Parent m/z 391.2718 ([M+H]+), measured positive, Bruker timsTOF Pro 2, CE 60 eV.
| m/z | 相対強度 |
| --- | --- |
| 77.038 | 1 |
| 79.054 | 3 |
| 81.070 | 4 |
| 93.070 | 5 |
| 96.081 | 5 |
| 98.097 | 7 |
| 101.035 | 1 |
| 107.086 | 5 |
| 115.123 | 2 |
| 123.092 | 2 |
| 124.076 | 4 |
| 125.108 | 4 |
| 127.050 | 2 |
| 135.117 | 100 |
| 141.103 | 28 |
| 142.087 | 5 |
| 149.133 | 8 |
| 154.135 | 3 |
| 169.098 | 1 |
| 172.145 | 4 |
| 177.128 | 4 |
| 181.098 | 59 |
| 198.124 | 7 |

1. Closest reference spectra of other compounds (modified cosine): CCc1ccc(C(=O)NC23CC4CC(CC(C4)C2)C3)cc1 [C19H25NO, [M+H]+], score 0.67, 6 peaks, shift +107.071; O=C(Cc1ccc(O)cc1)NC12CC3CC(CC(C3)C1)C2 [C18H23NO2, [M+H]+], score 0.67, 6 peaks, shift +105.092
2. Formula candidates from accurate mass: C20H39ClN2O3 (-1.0 ppm), C21H34N4O3 (+3.7 ppm), C11H32F2N10O3 (+4.7 ppm), C13H33F3N8O2 (-8.5 ppm); 24 CHNOPSFCl formulas within 10 ppm
3. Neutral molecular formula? C21H34N4O3
4. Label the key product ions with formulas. 181.098 C9H13N2O2+; 141.103 C7H13N2O+; 135.117 C10H15+
5. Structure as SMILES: NC(=O)N1CCCC(CNC(=O)CNC(=O)CC23CC4CC(CC(C4)C2)C3)C1
